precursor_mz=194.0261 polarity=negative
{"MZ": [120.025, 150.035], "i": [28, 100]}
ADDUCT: [M-H]-
NEUTRAL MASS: 195.0332
FORMULA: C9H6FNO3
RDBE: 7
SMILES: O=C(O)Cc1noc2ccc(F)cc12
INSTRUMENT: Orbitrap ID-X
COLLISION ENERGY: 20% (normalized)
